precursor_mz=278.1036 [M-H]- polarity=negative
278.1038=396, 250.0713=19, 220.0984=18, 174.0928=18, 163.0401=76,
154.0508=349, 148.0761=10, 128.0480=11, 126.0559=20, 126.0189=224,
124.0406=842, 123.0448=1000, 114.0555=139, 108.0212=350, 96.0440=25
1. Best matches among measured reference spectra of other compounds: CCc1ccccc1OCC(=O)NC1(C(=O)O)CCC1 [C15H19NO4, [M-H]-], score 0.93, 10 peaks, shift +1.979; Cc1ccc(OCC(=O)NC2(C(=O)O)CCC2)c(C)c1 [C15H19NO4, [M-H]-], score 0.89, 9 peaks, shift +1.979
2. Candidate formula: C14H17NO5
3. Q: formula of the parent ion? C14H16NO5-
4. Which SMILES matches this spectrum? COc1ccccc1OCC(=O)NC1(C(=O)O)CCC1
5. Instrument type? Bruker timsTOF Pro 2
6. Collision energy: 20 eV
7. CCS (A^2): 238.3
